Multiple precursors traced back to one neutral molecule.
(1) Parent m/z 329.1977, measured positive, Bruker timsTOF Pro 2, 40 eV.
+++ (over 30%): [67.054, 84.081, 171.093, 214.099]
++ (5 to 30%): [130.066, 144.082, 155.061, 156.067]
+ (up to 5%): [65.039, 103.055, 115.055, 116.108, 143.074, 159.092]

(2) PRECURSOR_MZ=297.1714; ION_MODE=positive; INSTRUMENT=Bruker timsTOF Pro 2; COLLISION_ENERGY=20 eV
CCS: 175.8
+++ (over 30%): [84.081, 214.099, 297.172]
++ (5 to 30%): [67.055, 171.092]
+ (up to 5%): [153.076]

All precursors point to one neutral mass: 328.1904 from 329.1977 as [M+H]+, 328.1903 from 297.1714 as [M+H-CH3OH]+.
formula: C18H24N4O2
fragments: from the [M+H]+ precursor, 214.099 C12H12N3O+; 171.093 C11H11N2+; 155.061 C10H7N2+; 84.081 C5H10N+; 67.054 C5H7+
smiles: COC1(CNC(=O)NCc2cccc(-c3cnn(C)c3)c2)CCC1
name: 3-[(1-methoxycyclobutyl)methyl]-1-{[3-(1-methyl-1H-pyrazol-4-yl)phenyl]methyl}urea
